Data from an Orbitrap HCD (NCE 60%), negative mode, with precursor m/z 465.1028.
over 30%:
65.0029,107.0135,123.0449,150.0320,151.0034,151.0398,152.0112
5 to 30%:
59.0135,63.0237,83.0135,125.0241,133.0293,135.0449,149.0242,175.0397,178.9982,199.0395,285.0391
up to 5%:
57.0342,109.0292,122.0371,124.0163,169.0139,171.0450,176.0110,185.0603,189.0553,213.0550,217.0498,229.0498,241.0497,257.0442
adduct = [M-H]-
formula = C21H22O12
groups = ketone, phenol, alcohol, glycoside, benzene ring
name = Taxifolin-3-glucoside
smiles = O=C1c2c(O)cc(O)cc2OC(c2ccc(O)c(O)c2)C1OC1OC(CO)C(O)C(O)C1O
reported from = Tamarix senegalensis, Tamarix nilotica and 5 more
